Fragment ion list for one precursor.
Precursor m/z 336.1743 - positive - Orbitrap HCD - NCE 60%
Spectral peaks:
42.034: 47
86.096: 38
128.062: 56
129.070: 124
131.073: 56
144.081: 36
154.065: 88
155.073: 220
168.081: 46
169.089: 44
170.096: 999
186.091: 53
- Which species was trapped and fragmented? [M+H]+
- Give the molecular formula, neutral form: C17H25N3O2S
- Structure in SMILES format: CN(C)c1cccc2c(S(=O)(=O)NCCCCCN)cccc12
- Give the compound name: Dansylcadaverine
